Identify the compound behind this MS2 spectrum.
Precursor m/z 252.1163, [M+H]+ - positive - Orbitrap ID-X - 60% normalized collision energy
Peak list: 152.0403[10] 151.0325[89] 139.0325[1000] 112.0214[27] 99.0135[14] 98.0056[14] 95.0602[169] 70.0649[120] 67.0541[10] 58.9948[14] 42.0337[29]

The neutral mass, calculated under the [M+H]+ assumption, is 252.1163 - 1.0073 = 251.1090 Da.
Searched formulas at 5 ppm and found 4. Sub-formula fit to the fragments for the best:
C11H19ClFNO2 +0.8 ppm, 84%
C12H17N3OS -0.8 ppm, 100%
C10H19FNO3P +1.5 ppm, 84%
Best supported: C12H17N3OS, mass error -0.8 ppm, RDBE 6.
Peak-by-peak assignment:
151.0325 C7H7N2S+, loss of C5H11NO
139.0325 C6H7N2S+, loss of C6H11NO
70.0649 C4H8N+, loss of C8H10N2OS
Each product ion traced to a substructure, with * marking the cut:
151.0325 *Cc1c(C)nc2sccn12
139.0325 *c1c(C)nc2sccn12
ID: C1COCCC1NCc1c(C)nc2sccn12  FORMULA: C12H17N3OS
